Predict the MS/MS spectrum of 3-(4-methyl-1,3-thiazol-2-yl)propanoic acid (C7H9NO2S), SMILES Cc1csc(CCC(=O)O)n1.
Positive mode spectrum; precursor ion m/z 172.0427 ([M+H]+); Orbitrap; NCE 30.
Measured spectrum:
73.0104,4 112.0213,72(C5H6NS+) 126.0370,48(C6H8NS+) 154.0319,100(C7H8NOS+) 172.0427,4(C7H10NO2S+)
